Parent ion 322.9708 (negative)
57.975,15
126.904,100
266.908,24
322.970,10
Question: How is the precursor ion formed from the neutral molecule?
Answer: [M-H]-
Question: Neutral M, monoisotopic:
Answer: 323.9793
Question: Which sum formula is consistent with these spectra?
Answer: C9H13IN2OS
Question: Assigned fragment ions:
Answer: 266.908 C5H4IN2OS-, 126.904 I-
Question: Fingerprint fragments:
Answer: 126.904 = iodide
Question: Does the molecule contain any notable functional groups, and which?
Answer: thioether, pyrimidine
Question: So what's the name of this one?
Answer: 2-(butylsulfanyl)-5-iodo-6-methyl-4-pyrimidinol
Question: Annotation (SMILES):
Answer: CCCCSc1nc(=O)c(I)c(C)[nH]1
Question: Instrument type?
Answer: Orbitrap ID-X
Question: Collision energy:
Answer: NCE 30%
